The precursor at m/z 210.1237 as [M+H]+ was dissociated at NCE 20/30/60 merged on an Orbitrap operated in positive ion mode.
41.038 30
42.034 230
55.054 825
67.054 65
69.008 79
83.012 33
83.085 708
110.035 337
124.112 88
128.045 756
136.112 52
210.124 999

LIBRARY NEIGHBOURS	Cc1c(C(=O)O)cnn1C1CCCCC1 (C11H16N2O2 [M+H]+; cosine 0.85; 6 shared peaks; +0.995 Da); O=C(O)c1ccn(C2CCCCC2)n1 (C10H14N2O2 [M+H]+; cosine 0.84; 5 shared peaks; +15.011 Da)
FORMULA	C10H15N3O2
SMILES	Cc1c(C(=O)O)nnn1CC1CCCC1
